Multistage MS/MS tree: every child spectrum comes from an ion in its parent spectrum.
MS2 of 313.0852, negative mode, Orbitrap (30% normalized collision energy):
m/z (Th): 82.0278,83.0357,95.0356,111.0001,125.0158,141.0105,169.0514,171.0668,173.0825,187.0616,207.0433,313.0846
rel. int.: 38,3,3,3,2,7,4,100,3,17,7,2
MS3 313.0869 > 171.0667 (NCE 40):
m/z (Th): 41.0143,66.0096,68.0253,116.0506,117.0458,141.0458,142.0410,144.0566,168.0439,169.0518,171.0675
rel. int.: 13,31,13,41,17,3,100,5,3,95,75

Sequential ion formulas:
C16H14ClN4O- -(C7H7ClO)-> C9H7N4-
Which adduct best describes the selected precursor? [M-H]-. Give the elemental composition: C16H15ClN4O. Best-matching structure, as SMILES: Clc1cccc(COc2ccccc2CNc2ncn[nH]2)c1.
